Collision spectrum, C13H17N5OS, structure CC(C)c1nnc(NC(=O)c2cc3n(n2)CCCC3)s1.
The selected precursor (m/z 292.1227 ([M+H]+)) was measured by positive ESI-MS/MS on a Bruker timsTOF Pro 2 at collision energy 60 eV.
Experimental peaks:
m/z | 77.039 | 79.018 | 91.054 | 149.072
height | 124 | 77 | 66 | 999
Ion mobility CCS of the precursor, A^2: 170.0
